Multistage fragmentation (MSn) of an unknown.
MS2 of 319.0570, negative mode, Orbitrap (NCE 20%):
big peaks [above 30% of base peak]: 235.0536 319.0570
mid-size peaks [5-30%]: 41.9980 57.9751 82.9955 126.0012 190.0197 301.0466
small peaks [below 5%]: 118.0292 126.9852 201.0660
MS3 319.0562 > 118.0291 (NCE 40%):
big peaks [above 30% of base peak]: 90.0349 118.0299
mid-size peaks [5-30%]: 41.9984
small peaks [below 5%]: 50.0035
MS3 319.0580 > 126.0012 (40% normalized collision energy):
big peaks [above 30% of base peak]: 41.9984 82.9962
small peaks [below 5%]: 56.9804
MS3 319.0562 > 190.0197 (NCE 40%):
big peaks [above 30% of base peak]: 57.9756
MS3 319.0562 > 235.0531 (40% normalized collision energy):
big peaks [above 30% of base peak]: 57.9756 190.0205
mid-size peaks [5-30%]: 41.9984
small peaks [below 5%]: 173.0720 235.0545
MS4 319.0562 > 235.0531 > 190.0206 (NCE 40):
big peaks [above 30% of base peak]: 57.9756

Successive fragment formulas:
C15H15N2O2S2- -(C10H11NOS)-> C5H4NOS-
C15H15N2O2S2- -(C6H9OS)-> C9H6N2OS-
C15H15N2O2S2- -(C4H4S)-> C11H11N2O2S- -(C2H5O)-> C9H6N2OS-
The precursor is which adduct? [M-H]-. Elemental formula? C15H16N2O2S2. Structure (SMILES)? c1ccccc1CN(CCO)C(=S)NC(=O)c1cccs1.
